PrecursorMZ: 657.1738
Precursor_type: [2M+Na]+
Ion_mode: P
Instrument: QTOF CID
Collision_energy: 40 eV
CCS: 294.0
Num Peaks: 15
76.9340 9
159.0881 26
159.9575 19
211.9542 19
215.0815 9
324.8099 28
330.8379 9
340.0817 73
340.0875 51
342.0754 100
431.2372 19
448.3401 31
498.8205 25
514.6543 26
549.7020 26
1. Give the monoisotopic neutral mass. 317.0931
2. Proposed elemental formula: C16H16ClN3O2
3. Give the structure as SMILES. CCc1ccc2occ(C(=O)NCc3nn(C)cc3Cl)c2c1
4. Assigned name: N-[(4-chloro-1-methyl-1H-pyrazol-3-yl)methyl]-5-ethyl-1-benzofuran-3-carboxamide
